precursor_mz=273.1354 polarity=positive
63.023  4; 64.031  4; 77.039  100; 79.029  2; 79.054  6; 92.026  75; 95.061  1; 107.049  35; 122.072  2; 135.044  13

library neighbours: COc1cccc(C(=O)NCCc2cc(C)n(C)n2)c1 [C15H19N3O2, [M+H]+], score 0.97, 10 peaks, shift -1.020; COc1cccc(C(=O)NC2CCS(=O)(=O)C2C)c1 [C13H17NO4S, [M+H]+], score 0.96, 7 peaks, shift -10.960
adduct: [M+H]+
formula: C14H16N4O2
fragments: 107.049 C7H7O+; 92.026 C4H2N3+; 77.039 C6H5+
diagnostic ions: 135.044 = methylenedioxybenzyl or methoxybenzoyl; 77.039 = phenyl
smiles: COc1cccc(C(=O)NCCNc2cnccn2)c1
instrument: Bruker timsTOF Pro 2
collision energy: 60 eV
ccs: 164.9
